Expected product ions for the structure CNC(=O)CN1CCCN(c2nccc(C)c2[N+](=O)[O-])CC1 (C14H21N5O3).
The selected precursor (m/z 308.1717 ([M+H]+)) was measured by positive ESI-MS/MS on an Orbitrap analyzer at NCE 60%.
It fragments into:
58.065 <65>
70.065 <47>
93.057 <60>
121.076 <43>
133.063 <65>
134.071 <51>
134.084 <44>
147.091 <57>
148.087 <100>
148.099 <66>
159.092 <45>
176.082 <45>
